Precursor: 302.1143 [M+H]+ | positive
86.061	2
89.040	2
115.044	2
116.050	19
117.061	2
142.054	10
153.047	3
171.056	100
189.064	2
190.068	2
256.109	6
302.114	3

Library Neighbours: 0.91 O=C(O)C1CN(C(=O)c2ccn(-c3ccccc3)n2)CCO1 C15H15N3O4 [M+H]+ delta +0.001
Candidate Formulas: C8H12F5N7 (-1.4 ppm), C15H15N3O4 (+2.5 ppm), C12H22ClF2NOS (-2.8 ppm), C16H16FN3S (+7.1 ppm), C14H18F2NO2P (+9.0 ppm); 38 CHNOPSFCl formulas within 10 ppm
Formula: C15H15N3O4
Precursor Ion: C15H16N3O4+
Neutral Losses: CH2O2 (formic acid (or H2O + CO)) to 256.109
Smiles: O=C(O)C1COCCN1C(=O)c1ccn(-c2ccccc2)n1
Name: 4-(1-phenyl-1H-pyrazole-3-carbonyl)morpholine-3-carboxylic acid
Instrument: Bruker timsTOF Pro 2
Collision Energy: 20/40/60 eV combined
Ccs: 167.6
